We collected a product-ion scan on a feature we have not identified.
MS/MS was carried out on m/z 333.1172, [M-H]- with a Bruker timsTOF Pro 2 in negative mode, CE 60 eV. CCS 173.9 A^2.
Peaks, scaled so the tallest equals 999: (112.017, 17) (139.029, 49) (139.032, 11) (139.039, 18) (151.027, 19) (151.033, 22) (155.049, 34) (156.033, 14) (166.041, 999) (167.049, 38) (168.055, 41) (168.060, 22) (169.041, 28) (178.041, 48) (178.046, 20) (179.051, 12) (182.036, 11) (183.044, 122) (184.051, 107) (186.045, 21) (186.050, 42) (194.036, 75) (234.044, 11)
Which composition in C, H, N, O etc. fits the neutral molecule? C16H16F2N4O2. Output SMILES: c1cc2ncc(C#N)c(NCCC(=O)N(C)C)c2cc1OC(F)F. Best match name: 3-{[3-cyano-6-(difluoromethoxy)quinolin-4-yl]amino}-N,N-dimethylpropanamide.
